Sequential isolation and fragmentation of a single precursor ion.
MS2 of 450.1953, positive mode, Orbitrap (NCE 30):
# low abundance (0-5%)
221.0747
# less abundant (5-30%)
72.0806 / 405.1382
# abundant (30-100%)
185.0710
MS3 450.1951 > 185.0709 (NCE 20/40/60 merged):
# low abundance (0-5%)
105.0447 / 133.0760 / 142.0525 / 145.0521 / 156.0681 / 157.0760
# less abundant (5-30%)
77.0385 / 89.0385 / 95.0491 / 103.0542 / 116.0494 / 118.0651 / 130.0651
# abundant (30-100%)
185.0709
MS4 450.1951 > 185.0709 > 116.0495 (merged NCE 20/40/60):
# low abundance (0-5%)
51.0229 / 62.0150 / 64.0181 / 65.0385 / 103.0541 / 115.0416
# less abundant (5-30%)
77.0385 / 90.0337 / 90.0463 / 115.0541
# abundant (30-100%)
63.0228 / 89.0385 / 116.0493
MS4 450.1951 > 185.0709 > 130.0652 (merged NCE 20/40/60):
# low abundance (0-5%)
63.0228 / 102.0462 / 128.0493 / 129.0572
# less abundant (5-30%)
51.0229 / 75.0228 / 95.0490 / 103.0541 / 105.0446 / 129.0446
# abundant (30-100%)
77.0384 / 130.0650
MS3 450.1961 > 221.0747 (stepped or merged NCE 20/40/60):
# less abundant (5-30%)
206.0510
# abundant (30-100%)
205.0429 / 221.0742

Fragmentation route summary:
C24H28N5O2S+ -(C13H19N3OS)-> C11H9N2O+ -(C2HNO)-> C9H8N+
C24H28N5O2S+ -(C13H15N3O)-> C11H13N2OS+
{"adduct": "[M+H]+", "formula": "C24H27N5O2S", "smiles": "COc1ccc(C)c2sc(N(CCN(C)C)C(=O)c3cnn(-c4ccccc4)c3C)nc12"}
